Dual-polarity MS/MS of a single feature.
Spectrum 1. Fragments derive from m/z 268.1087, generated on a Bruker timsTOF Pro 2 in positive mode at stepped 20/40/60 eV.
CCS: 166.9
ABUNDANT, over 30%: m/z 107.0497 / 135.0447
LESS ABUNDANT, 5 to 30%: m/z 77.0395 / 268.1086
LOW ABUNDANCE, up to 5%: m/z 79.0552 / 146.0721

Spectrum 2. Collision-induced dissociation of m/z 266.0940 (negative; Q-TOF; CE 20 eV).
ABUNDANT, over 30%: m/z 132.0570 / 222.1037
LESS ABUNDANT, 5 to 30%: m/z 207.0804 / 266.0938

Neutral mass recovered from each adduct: 267.1014 from 268.1087 as [M+H]+, 267.1013 from 266.0940 as [M-H]-.
Elemental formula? C15H13N3O2
What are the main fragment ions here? from the [M-H]- precursor, 222.1037 C14H12N3-, 132.0570 C7H6N3-
Report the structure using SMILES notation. CN(Cc1ccc(C(=O)O)cc1)c1ccc(C#N)cn1
State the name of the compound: 4-{[(5-cyanopyridin-2-yl)(methyl)amino]methyl}benzoic acid
